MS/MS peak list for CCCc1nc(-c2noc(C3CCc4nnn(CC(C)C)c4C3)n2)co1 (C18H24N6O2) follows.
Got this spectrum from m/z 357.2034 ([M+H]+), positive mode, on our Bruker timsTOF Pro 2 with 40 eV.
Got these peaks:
- STRONG (over 30%): 94.066, 152.082
- MEDIUM (5 to 30%): 67.054, 83.024, 122.061, 122.072, 137.072, 150.067, 150.128
- WEAK (up to 5%): 77.039, 121.076, 136.014, 178.061, 206.129
Collision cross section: 187.4
